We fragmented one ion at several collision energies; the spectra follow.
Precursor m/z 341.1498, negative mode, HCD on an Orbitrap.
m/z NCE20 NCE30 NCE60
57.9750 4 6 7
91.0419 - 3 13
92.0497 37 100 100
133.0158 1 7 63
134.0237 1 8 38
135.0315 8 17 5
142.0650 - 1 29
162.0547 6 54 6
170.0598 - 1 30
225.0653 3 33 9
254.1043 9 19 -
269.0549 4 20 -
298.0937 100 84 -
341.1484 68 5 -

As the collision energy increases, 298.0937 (C16H14N2O4-) gives way to 92.0497 (C6H6N-) as the dominant ion.
adduct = [M-H]-
fragments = 298.0937 C16H14N2O4-; 269.0549 C14H9N2O4-; 254.1043 C15H14N2O2-; 225.0653 C13H9N2O2-; 170.0598 C11H8NO-; 162.0547 C9H8NO2-; 142.0650 C10H8N-; 135.0315 C7H5NO2-
formula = C19H22N2O4
smiles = c1cccc(NN=Cc2ccc(OC(C)C)c(OCC)c2)c1C(=O)O
